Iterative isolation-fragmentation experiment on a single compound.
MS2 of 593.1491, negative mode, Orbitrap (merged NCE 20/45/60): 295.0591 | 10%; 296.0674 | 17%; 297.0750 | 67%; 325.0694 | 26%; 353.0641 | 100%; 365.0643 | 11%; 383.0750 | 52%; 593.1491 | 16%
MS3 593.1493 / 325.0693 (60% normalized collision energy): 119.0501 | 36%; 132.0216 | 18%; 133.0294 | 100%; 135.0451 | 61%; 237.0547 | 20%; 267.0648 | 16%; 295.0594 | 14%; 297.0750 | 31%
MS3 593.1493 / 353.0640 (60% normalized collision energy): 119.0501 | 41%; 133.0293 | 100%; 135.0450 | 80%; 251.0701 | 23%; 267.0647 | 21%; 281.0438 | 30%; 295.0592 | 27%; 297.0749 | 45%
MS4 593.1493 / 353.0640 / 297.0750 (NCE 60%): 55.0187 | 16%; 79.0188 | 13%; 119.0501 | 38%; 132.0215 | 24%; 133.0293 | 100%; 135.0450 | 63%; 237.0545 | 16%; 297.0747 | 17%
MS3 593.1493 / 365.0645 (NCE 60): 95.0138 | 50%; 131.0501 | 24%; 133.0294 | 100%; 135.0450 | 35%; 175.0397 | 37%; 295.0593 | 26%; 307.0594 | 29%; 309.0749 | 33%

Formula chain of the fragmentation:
C27H29O15-, minus C9H16O9 gives C18H13O6-
C27H29O15-, minus C8H16O8 gives C19H13O7-, minus C2O2 gives C17H13O5-
C27H29O15-, minus C7H16O8 gives C20H13O7-
1. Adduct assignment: [M-H]-
2. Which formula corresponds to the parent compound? C27H30O15
3. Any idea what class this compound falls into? Phenylpropanoids and polyketides > Isoflavonoids > Isoflavonoid C-glycosides
4. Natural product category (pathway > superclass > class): Shikimates and Phenylpropanoids; Isoflavonoids
5. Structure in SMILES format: O=c1c(-c2ccc(O)cc2)coc2c(C3OC(CO)C(O)C(O)C3O)c(O)c(C3OC(CO)C(O)C(O)C3O)c(O)c12
6. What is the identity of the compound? Paniculatin
